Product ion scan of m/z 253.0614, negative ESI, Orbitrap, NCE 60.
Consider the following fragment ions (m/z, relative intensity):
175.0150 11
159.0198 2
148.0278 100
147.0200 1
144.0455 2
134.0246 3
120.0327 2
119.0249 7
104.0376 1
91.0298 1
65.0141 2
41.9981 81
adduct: [M-H]-
formula: C14H10N2O3
groups: amide, benzene ring
smiles: O=C(Nc1ccc2oc(=O)[nH]c2c1)c1ccccc1
